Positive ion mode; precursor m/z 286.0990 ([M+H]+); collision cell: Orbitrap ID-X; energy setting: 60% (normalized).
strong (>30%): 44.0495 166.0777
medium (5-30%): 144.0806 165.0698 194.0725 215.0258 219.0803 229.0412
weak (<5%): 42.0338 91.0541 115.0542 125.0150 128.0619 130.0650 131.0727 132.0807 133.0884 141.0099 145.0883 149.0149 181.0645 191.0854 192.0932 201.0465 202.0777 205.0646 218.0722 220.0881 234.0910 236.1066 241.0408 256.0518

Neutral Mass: 285.0920
Formula: C17H16ClNO
Fragments: 215.0258 C13H8ClO+, 194.0725 C11H13ClN+, 166.0777 C13H10+, 165.0698 C13H9+, 44.0495 C2H6N+
Class: Organoheterocyclic compounds > Benzoxepines > Dibenzoxepines
Smiles: C1C2c3ccccc3Oc3ccc(Cl)cc3C2CN1C
Name: Asenapine
